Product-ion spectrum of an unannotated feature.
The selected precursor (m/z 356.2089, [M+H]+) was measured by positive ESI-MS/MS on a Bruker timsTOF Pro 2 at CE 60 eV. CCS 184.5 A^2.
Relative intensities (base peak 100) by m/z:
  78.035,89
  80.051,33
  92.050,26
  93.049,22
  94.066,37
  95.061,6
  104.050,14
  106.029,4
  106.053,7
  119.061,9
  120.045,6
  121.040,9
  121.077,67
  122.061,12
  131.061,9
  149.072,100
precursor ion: C19H26N5O2+
formula: C19H25N5O2
groups: amide; aniline nitrogen; pyridine; pyrrolidine
smiles: CCc1nnc(C23CCCC2CN(C(=O)c2cccnc2N(C)C)C3)o1
